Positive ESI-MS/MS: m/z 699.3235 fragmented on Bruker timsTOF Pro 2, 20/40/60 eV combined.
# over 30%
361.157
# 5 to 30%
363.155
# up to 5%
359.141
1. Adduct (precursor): [2M+Na]+
2. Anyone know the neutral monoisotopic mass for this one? 338.1664
3. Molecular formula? C17H26N2O3S
